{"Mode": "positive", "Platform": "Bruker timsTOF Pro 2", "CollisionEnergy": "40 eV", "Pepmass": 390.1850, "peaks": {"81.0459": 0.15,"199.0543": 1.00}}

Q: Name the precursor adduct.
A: [M+H]+
Q: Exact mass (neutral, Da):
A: 389.1773
Q: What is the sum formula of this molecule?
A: C20H27N3O3S
Q: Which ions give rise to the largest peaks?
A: 81.0459 C4H5N2+
Q: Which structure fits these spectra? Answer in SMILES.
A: O=S1(=O)CCC(n2cc(CNCC3(c4ccccc4)CCOCC3)cn2)C1
